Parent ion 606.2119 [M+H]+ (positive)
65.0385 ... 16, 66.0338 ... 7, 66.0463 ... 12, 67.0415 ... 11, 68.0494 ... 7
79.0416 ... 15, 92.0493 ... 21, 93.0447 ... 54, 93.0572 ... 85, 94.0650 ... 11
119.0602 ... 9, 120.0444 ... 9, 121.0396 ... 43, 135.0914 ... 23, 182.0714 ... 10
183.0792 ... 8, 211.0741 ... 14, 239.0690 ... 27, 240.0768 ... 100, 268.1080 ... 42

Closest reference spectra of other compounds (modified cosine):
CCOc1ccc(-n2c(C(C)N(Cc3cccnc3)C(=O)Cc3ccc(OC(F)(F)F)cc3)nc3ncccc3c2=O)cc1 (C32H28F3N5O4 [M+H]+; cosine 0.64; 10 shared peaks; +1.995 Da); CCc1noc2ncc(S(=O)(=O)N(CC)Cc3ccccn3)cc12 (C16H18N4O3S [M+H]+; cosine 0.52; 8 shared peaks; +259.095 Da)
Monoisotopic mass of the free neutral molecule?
605.2050
Formulas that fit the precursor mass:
C32H27F4N5O3 (-0.6 ppm), C28H39Cl2F2N3O3S (-1.8 ppm), C16H35F3N7O12P (+2.1 ppm), C19H42Cl2FN5O9S (-3.0 ppm); 337 CHNOPSFCl formulas within 5 ppm
Which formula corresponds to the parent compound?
C32H27F4N5O3
Inferred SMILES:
C(C(=O)N(Cc1cccnc1)C(C)c1nc2ncccc2c(=O)n1-c1ccc(OCC)cc1)c1ccc(F)c(C(F)(F)F)c1
Instrument:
Orbitrap ID-X, MSn scans merged into one pseudo-MS2
Which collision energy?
merged NCE 20/30/40/60
